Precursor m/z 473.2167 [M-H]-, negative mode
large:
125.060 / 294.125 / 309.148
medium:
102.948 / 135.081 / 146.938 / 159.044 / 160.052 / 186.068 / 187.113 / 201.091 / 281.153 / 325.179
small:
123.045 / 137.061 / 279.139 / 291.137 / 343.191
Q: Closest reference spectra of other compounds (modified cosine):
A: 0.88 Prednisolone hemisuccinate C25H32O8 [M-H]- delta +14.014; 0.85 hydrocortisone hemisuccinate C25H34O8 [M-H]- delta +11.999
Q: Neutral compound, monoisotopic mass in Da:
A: 474.2254
Q: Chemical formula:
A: C26H34O8
Q: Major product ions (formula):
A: 309.148 C20H21O3-, 294.125 C19H18O3-, 159.044 C10H7O2-, 135.081 C9H11O-, 125.060 C7H9O2-
Q: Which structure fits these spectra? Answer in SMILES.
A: CC1CC2C(C(O)CC3(C)C2CCC3(O)C(=O)COC(=O)CCC(=O)O)C2(C)C=CC(=O)C=C12
Q: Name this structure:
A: Methylprednisolone hemisuccinate
Q: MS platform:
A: Orbitrap ID-X
Q: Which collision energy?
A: NCE 60
